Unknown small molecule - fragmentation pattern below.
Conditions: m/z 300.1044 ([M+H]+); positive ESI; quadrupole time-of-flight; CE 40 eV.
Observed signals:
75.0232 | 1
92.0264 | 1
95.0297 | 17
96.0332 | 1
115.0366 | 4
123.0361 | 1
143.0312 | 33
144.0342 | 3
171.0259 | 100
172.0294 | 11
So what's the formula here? C14H15F2NO4
Compound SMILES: O=C(O)C1CCN(C(=O)c2cccc(OC(F)F)c2)CC1
